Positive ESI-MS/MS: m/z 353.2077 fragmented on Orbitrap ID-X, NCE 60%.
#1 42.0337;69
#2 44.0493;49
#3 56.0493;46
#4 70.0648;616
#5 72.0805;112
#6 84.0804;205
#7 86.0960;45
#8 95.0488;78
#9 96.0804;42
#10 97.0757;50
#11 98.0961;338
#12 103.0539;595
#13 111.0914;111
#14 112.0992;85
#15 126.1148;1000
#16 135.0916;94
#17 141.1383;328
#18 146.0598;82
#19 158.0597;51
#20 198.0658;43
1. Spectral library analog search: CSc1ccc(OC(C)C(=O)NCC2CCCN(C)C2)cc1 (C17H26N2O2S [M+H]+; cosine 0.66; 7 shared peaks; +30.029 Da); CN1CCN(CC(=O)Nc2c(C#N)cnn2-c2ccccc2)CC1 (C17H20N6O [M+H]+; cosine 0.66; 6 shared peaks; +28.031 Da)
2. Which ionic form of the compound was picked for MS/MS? [M+H]+
3. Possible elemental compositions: C24H26F2 (+0.5 ppm), C19H24N6O (-2.1 ppm), C16H33O6P (-3.0 ppm); 19 CHNOPSFCl formulas within 5 ppm
4. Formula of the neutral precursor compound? C19H24N6O
5. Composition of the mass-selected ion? C19H25N6O+
6. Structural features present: tertiary amine; benzene ring; piperazine; pyrazole; pyrimidine
7. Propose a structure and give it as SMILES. C(C)N1CCN(Cc2nc3c(cnn3-c3ccccc3)c(=O)[nH]2)CC1C
